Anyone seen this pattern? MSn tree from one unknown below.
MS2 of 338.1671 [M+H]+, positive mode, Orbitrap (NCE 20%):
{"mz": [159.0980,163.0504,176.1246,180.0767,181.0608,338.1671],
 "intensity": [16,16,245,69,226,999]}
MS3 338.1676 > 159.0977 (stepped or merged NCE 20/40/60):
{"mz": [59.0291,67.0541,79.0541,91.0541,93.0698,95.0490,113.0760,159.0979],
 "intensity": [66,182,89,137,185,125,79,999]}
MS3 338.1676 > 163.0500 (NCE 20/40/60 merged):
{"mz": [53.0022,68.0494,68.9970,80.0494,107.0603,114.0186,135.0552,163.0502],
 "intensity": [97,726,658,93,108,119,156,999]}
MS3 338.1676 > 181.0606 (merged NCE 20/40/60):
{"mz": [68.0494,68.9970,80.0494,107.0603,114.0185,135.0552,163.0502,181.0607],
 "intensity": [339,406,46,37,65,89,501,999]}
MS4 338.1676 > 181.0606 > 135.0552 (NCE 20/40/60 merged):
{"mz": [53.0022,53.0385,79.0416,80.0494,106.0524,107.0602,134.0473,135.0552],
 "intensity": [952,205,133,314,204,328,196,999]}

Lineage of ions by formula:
C17H22F2N3O2+ -(C8H9N3O2)-> C9H13F2+
C17H22F2N3O2+ -(C9H15F2N)-> C8H7N2O2+
{"formula": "C17H21F2N3O2", "smiles": "O=C(c1cnc(C2CC2)[nH]c1=O)N1C2CCC1CC(CC(F)F)C2"}
